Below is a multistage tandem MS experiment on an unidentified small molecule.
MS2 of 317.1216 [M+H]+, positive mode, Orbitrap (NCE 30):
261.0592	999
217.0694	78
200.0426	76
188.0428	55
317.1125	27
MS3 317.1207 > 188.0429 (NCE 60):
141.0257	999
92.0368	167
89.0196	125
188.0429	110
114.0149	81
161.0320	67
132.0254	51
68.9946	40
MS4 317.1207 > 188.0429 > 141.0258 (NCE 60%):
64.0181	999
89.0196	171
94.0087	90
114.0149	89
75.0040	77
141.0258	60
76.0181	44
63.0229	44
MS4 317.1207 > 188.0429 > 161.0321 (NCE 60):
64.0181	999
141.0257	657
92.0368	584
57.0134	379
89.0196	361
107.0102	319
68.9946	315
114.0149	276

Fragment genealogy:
C13H16F3N4O2+ -(C6H11NO2)-> C7H5F3N3+ -(CH2FN)-> C6H3F2N2+
C13H16F3N4O2+ -(C6H11NO2)-> C7H5F3N3+ -(CHN)-> C6H4F3N2+
formula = C13H15F3N4O2
smiles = CC(C)(C)OC(=O)NCc1nnc2cc(C(F)(F)F)ccn12
